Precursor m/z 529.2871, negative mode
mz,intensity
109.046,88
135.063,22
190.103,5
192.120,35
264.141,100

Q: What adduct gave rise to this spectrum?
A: [2M-H]-
Q: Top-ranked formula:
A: C15H20FNO2
Q: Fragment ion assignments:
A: 264.141 C15H19FNO2-; 190.103 C12H13FN-; 109.046 C7H6F-
Q: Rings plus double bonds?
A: 6
Q: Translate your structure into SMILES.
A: O=C(O)CCN1CCC(Cc2ccc(F)cc2)CC1
Q: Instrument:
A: Bruker timsTOF Pro 2
Q: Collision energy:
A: 60 eV
Q: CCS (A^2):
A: 231.4
